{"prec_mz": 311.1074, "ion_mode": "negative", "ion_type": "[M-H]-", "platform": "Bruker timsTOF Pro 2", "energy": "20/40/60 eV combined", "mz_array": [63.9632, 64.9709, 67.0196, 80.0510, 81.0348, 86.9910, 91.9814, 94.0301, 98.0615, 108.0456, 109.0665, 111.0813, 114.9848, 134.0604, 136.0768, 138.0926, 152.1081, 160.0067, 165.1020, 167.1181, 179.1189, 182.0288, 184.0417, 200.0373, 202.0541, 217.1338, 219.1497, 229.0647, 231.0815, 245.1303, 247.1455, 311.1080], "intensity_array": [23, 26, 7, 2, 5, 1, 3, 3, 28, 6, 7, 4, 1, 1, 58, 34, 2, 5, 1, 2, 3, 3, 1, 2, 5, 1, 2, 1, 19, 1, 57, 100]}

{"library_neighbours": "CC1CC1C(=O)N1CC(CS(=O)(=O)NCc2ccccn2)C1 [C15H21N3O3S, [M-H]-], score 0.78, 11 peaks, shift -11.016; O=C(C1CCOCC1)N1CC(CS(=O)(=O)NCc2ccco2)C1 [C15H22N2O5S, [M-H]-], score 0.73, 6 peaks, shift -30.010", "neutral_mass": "312.1144", "formula": "C14H20N2O4S", "smiles": "CC1CC1C(=O)N1CC(CS(=O)(=O)NCc2ccco2)C1"}
